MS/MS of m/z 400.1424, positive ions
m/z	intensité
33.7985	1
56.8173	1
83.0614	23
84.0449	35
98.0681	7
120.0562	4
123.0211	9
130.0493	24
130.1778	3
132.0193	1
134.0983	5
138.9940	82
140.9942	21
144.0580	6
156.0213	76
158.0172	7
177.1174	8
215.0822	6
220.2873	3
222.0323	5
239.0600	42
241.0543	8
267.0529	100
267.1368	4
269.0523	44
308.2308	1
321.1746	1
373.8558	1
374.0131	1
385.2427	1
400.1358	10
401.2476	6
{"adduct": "[M+H]+", "formula": "C21H22ClN3O3", "precursor_ion": "C21H23ClN3O3+", "smiles": "c1c(NC(=O)C(CCC(N)=O)NC(=O)c2ccc(Cl)cc2)ccc2c1CCC2", "instrument": "Bruker timsTOF Pro 2", "collision_energy": "20/40/60 eV combined", "ccs": "289.5"}
